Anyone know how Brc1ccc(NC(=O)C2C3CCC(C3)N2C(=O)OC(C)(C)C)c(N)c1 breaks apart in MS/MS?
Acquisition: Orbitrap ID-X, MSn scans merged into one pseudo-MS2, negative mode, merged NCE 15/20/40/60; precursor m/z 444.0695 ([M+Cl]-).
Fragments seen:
• 41.9984:4 [CNO-]
• 44.9977:8 [CHO2-]
• 78.9187:65 [Br-]
• 194.9558:9 [C7H4BrN2-]
• 219.9514:16 [C8H3BrN3-]
• 259.9824:5 [C11H7BrN3-]
• 273.0025:13 [C13H10BrN2-]
• 274.9693:28
• 288.0135:14 [C13H11BrN3-]
• 290.0290:94 [C13H13BrN3-]
• 292.9792:10
• 316.0078:30
• 334.0186:100 [C14H13BrN3O2-]
• 408.0920:56 [C18H23BrN3O3-]
• 444.0685:87
